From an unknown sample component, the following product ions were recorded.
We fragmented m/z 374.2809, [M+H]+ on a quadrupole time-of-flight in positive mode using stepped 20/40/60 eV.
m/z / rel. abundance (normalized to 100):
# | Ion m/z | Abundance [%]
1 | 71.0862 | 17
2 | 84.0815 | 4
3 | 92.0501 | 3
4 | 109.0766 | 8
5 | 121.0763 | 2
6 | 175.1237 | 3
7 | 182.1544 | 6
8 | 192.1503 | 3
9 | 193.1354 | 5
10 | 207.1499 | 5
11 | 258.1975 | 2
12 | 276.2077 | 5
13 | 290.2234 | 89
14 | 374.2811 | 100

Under [M+H]+, neutral M equals 374.2809 - 1.0073 = 373.2736 Da.
Exam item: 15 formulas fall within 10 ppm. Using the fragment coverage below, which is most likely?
C22H35N3O2 +1.9 ppm, 97%
C15H32FN9O +6.0 ppm, 95%
C18H31N9 +9.1 ppm, 90%
Consensus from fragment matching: C22H35N3O2 (+1.9 ppm error, RDBE 7).
Main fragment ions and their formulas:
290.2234 C17H28N3O+, loss of C5H8O
276.2077 C16H26N3O+, loss of C6H10O
182.1544 C11H20NO+, loss of C11H16N2O
109.0766 C6H9N2+, loss of C16H27NO2
71.0862 C5H11+, loss of C17H25N3O2
Candidate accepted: CCC(C)C(=O)N(Cc1ccccn1)C1CCN(C(=O)C(C)(C)CC)CC1, C22H35N3O2.
